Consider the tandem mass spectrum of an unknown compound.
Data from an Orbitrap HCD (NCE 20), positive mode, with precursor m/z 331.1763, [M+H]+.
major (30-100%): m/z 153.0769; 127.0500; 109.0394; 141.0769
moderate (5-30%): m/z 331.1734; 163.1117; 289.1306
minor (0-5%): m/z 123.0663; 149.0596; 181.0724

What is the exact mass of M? 330.1692. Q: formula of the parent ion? C17H23N4O3+. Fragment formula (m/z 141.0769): C5H9N4O+. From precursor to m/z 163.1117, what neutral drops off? C6H8N4O2. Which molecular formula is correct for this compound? C17H22N4O3. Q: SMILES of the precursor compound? Cc1ccc(C(C)C)c(OCC(=O)NNC(=O)c2cc(C)[nH]n2)c1. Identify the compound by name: N'-[(2-isopropyl-5-methylphenoxy)acetyl]-3-methyl-1H-pyrazole-5-carbohydrazide.
